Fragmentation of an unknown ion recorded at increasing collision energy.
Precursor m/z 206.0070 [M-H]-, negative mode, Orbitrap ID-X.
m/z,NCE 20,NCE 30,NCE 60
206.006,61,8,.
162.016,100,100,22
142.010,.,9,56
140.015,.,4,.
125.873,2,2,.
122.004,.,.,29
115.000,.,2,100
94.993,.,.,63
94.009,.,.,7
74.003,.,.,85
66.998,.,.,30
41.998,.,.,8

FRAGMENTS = 162.016 C6H3F3NO-, 142.010 C6H2F2NO-, 122.004 C6HFNO-, 74.003 C5N-
FORMULA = C7H4F3NO3
SMILES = O=C(O)c1cc(C(F)(F)F)c[nH]c1=O
